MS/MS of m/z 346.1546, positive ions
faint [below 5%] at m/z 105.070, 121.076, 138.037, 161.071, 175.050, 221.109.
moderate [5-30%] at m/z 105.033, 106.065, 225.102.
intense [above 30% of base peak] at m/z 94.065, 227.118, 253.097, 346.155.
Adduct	[M+H]+
Neutral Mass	345.1477
Candidate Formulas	C21H19N3O2 (-1.2 ppm), C10H21F2N5O6 (+3.9 ppm), C9H22F2N7O3P (-4.8 ppm); 30 CHNOPSFCl formulas within 5 ppm
Formula	C21H19N3O2
Fragments	253.097 C15H13N2O2+, 227.118 C14H15N2O+, 225.102 C14H13N2O+, 161.071 C9H9N2O+, 121.076 C7H9N2+, 106.065 C7H8N+, 105.033 C7H5O+, 94.065 C6H8N+
Diagnostic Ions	105.033 = benzoyl
Groups	amide; urea; benzene ring
Smiles	Cc1cc(NC(=O)Nc2ccccc2)ccc1NC(=O)c1ccccc1
Name	N-{4-[(anilinocarbonyl)amino]-2-methylphenyl}benzamide
Instrument	Orbitrap ID-X
Collision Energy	30% (normalized)
